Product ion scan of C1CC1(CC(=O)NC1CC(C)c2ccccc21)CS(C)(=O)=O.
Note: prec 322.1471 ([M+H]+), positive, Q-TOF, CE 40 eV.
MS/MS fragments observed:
MINOR (0-5%): [115.0548; 116.0628; 129.0705; 175.0425]
MODERATE (5-30%): [91.0554; 147.0482]
MAJOR (30-100%): [131.0862]
CCS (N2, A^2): 176.4
